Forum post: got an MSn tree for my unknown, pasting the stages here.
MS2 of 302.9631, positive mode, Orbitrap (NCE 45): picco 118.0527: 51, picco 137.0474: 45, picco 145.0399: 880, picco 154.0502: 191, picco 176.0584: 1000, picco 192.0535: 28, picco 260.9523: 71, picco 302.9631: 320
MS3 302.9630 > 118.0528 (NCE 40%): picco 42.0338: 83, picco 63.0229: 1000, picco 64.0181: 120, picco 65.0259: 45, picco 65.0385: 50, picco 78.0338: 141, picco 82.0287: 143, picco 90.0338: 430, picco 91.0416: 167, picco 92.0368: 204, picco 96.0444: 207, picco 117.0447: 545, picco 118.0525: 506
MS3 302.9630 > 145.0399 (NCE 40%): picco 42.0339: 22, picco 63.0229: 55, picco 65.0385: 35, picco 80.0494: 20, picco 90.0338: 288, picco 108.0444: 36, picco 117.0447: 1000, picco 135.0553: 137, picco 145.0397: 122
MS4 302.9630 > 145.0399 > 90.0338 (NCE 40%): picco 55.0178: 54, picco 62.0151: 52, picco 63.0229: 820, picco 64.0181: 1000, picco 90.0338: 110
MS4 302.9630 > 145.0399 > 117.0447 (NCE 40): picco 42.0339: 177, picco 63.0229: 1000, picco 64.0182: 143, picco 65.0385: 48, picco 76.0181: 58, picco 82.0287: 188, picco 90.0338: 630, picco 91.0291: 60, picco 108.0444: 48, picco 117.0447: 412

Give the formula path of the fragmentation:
C9H8IN2O2+ -(C2H2IO2)-> C7H6N2+
C9H8IN2O2+ -(CH3IO)-> C8H5N2O+ -(C2HNO)-> C6H4N+
C9H8IN2O2+ -(CH3IO)-> C8H5N2O+ -(CO)-> C7H5N2+
adduct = [M+H]+
formula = C9H7IN2O2
smiles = c1(C(=O)OC)ccc2ncc(I)n2c1
